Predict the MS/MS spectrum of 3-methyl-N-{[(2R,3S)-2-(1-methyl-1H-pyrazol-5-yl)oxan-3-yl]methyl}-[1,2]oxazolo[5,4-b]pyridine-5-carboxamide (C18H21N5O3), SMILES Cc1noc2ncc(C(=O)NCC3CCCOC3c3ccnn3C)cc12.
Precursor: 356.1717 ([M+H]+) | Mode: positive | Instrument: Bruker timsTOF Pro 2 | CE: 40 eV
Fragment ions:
mass/charge: 167.118, 161.035, 179.118, 95.061, 135.092, 149.108, 121.077, 97.066, 161.108, 134.024, 133.077, 133.040, 122.086, 94.066
Abund: 1.00, 0.67, 0.34, 0.19, 0.14, 0.08, 0.07, 0.07, 0.06, 0.06, 0.06, 0.06, 0.05, 0.04
